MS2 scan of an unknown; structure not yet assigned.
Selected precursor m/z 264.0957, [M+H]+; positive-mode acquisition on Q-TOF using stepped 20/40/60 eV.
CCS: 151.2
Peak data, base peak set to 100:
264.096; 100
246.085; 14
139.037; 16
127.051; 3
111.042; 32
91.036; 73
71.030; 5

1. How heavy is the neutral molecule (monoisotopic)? 263.0882
2. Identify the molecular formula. C10H12F3N3O2
3. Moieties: amide, trifluoromethyl
4. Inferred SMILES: C(=O)(Nc1nccn(C)c1=O)C(C)(C)C(F)(F)F
5. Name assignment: 3,3,3-trifluoro-2,2-dimethyl-N-(4-methyl-3-oxo-3,4-dihydropyrazin-2-yl)propanamide
